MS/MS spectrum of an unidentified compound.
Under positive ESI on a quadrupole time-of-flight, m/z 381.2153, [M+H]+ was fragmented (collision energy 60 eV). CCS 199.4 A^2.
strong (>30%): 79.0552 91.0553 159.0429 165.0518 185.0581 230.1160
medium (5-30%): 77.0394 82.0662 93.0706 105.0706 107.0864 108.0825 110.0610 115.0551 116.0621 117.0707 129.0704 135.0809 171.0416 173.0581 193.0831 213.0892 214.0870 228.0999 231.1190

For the [M+H]+ case the neutral comes to 381.2153 - 1.0073 = 380.2080 Da.
Of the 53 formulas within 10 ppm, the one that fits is C21H27F3N2O (+1.3 ppm, RDBE 8).
Fragment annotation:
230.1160 C12H15F3N+, loss of C9H13NO
213.0892 C12H12F3+, loss of C9H16N2O
185.0581 C10H8F3+, loss of C11H20N2O
173.0581 C9H8F3+, loss of C12H20N2O
159.0429 C8H6F3+, loss of C13H22N2O
135.0809 C9H11O+, loss of C12H17F3N2
129.0704 C10H9+, loss of C11H19F3N2O
110.0610 C6H8NO+, loss of C15H20F3N
82.0662 C5H8N+, loss of C16H20F3NO
Matched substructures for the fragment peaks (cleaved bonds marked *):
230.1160 *N1CCC(c2ccc(C(F)(F)F)cc2)CC1
213.0892 *CCC(CC*)c1ccc(C(F)(F)F)cc1
159.0429 *C(*)c1ccc(C(F)(F)F)cc1
135.0809 *C(=O)C1CC12CCC(*)CC2
All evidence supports C21H27F3N2O with the connectivity c1cc(C2CCN(C(=O)C3CC34CCC(N)CC4)CC2)ccc1C(F)(F)F.
This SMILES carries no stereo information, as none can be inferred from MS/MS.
